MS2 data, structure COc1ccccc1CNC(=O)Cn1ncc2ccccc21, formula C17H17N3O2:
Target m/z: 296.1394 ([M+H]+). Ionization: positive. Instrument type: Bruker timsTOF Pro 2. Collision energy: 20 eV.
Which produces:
91.0541 / 10%
93.0702 / 3%
121.0650 / 100%
188.0818 / 8%
251.1180 / 3%
296.1392 / 7%
Ion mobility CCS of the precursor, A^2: 172.8
